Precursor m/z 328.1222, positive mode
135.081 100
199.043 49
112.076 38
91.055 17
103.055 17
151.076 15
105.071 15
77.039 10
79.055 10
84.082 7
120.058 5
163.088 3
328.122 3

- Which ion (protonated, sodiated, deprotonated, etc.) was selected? [M+H]+
- How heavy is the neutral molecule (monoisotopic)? 327.1140
- From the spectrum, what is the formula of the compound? C15H21NO5S
- Report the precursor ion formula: C15H22NO5S+
- Assigned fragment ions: 199.043 C9H11O3S+; 135.081 C9H11O+; 112.076 C6H10NO+; 105.071 C8H9+; 103.055 C8H7+; 91.055 C7H7+; 84.082 C5H10N+; 77.039 C6H5+
- Predicted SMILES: COc1cc(C)c(S(=O)(=O)N(C)C2CC(C(=O)O)C2)c(C)c1
- Instrument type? Bruker timsTOF Pro 2
- Collision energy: stepped 20/40/60 eV
- CCS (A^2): 167.9
